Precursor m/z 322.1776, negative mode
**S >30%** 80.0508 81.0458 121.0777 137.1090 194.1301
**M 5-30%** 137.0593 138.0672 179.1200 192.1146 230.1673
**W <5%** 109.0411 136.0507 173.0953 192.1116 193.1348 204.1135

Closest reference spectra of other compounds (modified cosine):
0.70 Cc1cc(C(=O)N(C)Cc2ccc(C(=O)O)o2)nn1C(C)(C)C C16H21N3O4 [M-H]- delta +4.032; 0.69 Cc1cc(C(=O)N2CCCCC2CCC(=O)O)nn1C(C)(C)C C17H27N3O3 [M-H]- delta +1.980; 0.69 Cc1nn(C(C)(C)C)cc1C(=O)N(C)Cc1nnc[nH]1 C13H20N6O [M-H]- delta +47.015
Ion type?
[M-H]-
Neutral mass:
323.1845
Formula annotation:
C16H25N3O4
What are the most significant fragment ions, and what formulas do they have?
194.1301 C10H16N3O-, 137.1090 C8H13N2-, 121.0777 C7H9N2-
Resolved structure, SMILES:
Cc1cc(C(=O)N(CC(=O)O)C2CCOCC2)nn1C(C)(C)C
Instrument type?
Bruker timsTOF Pro 2
CE:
40 eV
Collision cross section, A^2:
188.2
